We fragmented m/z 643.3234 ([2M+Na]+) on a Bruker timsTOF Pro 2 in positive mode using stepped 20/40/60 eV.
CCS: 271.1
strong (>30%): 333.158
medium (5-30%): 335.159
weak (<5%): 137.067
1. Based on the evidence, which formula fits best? C19H22N2O2
2. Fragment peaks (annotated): 333.158 C19H22N2NaO2+
